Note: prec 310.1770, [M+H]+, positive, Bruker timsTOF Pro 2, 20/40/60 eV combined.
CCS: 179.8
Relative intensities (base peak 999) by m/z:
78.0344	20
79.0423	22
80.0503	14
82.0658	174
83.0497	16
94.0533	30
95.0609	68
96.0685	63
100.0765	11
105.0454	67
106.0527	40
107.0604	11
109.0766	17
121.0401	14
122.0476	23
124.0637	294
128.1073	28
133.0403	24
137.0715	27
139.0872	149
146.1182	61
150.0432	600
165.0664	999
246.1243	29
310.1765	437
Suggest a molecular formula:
C15H23N3O4
Which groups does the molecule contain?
alcohol; methoxy; urea; pyridine
Structure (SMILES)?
CCOC1CC(O)(CNC(=O)Nc2cc(C)cnc2OC)C1
